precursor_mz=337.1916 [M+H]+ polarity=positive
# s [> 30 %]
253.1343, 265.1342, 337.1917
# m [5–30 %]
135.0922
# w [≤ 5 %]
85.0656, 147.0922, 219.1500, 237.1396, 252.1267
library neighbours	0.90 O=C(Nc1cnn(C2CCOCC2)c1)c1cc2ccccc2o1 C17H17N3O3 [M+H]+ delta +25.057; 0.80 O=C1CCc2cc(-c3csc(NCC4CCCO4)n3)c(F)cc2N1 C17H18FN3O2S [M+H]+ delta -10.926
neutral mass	336.1838
candidate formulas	C8H23F3N8O3 (-0.6 ppm), C12H26FN6O2P (+1.3 ppm), C21H24N2O2 (+1.6 ppm), C19H29O3P (-3.3 ppm); 31 CHNOPSFCl formulas within 10 ppm
formula	C21H24N2O2
groups	amide; aniline nitrogen; benzene ring
smiles	O=C(Cc1ccccc1)N1CCc2ccc(NC3CCOCC3)cc21
name	1-{6-[(oxan-4-yl)amino]-2,3-dihydro-1H-indol-1-yl}-2-phenylethan-1-one
instrument	Bruker timsTOF Pro 2
collision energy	20 eV
ccs	190.2
